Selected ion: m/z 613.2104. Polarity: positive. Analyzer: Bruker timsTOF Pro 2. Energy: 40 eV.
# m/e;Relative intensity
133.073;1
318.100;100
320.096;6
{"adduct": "[2M+Na]+", "neutral_mass": "295.1103", "formula": "C12H17N5O2S", "fragments": "318.100 C12H17N5NaO2S+", "smiles": "Cc1cc(C)nc(NS(=O)(=O)c2cn(C(C)C)cn2)n1", "name": "N-(4,6-dimethylpyrimidin-2-yl)-1-(propan-2-yl)-1H-imidazole-4-sulfonamide"}
